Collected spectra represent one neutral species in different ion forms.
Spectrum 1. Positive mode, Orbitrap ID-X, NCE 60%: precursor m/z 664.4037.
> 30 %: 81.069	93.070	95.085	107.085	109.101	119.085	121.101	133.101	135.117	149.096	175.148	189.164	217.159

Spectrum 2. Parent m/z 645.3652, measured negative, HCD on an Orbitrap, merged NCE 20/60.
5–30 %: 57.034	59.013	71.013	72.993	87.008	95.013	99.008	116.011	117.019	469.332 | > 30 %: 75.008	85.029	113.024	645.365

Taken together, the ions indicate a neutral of 646.3699 from 664.4037 as [M+NH4]+, 646.3725 from 645.3652 as [M-H]-.
Formula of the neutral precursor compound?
C36H54O10
What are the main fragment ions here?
from the [M-H]- precursor, 113.024 C5H5O3-; 85.029 C4H5O2-; 75.008 C2H3O3-; 71.013 C3H3O2-; 57.034 C3H5O-
What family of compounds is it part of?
Lipids and lipid-like molecules / Prenol lipids
2D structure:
C1(OC2OC(C(=O)O)C(O)C(O)C2O)CCC2(C)C(CCC3(C)C2C(=O)C=C2C4CC(C)(C(=O)O)CCC4(C)CCC23C)C1(C)C
Title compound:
Monoglucuronylglycyrrhetinic acid
